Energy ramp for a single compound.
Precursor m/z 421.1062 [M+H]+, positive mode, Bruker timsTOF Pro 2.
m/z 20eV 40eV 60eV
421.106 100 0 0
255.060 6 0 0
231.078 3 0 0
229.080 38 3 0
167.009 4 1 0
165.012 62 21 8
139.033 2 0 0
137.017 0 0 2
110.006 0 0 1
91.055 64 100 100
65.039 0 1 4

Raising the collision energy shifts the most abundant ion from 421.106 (C18H16F3N6OS+) to 91.055 (C7H7+).
FRAGMENTS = 165.012 C7H5N2OS+, 91.055 C7H7+
FORMULA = C18H15F3N6OS
SMILES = c1(C)nn(Cc2ccccc2)c2sc(C(=O)NCc3nc(C(F)(F)F)n[nH]3)cc12
